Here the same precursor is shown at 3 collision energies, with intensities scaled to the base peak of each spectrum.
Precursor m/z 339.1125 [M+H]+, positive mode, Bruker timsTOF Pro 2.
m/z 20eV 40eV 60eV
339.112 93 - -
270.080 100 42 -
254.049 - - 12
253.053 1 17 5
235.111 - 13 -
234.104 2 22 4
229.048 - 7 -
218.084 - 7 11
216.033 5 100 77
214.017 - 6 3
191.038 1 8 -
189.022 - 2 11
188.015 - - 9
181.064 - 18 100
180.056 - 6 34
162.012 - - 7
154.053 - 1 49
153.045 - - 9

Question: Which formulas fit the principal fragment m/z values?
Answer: 270.080 C15H13ClN3+, 254.049 C14H9ClN3+, 253.053 C15H10ClN2+, 235.111 C15H13N3+, 234.104 C15H12N3+, 218.084 C15H10N2+, 216.033 C11H7ClN3+, 189.022 C10H6ClN2+
Question: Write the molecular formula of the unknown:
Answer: C17H15ClN6
Question: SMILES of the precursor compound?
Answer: N#Cc1cnc2ccc(Cl)cc2c1N1CCC(n2cncn2)CC1
